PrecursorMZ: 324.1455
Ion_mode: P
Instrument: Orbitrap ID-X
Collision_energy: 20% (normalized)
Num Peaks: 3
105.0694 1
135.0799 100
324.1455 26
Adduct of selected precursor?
[M+H]+
Which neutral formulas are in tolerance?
C17H17N5O2 (0.0 ppm), C9H21N7O4S (+2.0 ppm), C11H23Cl2N7 (-3.0 ppm); 17 CHNOPSFCl formulas within 5 ppm
Elemental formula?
C17H17N5O2
Major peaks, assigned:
135.0799 C9H11O+
Translate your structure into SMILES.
COc1ccccc1CCNC(=O)c1ccc(-n2cccn2)nn1
